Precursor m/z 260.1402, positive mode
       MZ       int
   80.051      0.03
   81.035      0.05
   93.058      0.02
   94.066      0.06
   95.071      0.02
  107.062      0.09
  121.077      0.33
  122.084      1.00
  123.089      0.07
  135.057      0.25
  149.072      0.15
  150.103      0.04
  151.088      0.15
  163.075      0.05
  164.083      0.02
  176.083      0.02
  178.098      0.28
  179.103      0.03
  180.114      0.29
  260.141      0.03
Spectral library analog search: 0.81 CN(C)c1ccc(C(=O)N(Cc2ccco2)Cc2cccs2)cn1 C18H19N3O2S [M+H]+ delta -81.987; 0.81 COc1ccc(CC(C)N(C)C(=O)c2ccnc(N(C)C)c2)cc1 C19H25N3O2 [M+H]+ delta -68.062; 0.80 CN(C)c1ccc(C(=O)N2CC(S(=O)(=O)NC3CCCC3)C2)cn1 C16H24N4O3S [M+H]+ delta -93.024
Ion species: [M+H]+
Which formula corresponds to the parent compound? C14H17N3O2
Elemental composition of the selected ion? C14H18N3O2+
Major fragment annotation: 180.114 C9H14N3O+, 122.084 C7H10N2+, 121.077 C7H9N2+
Propose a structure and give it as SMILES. CN(Cc1ccco1)C(=O)c1ccc(N(C)C)nc1
MS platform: Bruker timsTOF Pro 2
Energy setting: 40 eV
CCS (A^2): 163.6
